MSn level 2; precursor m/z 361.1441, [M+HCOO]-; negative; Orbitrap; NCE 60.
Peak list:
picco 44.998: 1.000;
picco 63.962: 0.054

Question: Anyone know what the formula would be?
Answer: C14H24N2O4S
